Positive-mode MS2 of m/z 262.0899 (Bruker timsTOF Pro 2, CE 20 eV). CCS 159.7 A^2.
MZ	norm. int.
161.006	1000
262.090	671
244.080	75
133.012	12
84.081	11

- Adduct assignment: [M+H]+
- Formulas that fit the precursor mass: C14H15NO2S (+1.0 ppm), C9H18F3NS2 (-2.5 ppm), C8H18Cl2FN3O (+5.9 ppm), C9H15F4NOS (+6.0 ppm), C7H18ClFN3O2P (+6.5 ppm); 20 CHNOPSFCl formulas within 10 ppm
- Which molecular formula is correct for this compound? C14H15NO2S
- Predicted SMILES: s1ccc2cc(C(=O)N3CCC(O)CC3)ccc12
